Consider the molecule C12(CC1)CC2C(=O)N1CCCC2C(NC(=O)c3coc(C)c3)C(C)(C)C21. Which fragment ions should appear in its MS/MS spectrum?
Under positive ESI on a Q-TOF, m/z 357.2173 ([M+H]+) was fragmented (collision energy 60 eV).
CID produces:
large (> 30 %) | 109.0293 [C6H5O2+]; 138.1285 [C9H16N+]
medium (5–30 %) | 123.1048 [C8H13N+]; 82.0662 [C5H8N+]; 93.0712 [C7H9+]; 81.0346 [C5H5O+]; 108.0815 [C7H10N+]; 122.0967 [C8H12N+]; 95.0501 [C6H7O+]; 94.0661 [C6H8N+]; 120.0816 [C8H10N+]; 83.0732 [C5H9N+]; 91.0551 [C7H7+]; 121.0895 [C8H11N+]; 96.0824 [C6H10N+]; 79.0556 [C6H7+]; 136.1125 [C9H14N+]; 95.0738 [C6H9N+]; 134.0969 [C9H12N+]
